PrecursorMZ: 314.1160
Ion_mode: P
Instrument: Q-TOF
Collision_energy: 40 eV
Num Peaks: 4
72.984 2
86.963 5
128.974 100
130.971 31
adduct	[M+H]+
formula	C15H20ClNO4
smiles	CCOC1CC(O)C12CCN(C(=O)c1ccoc1Cl)CC2
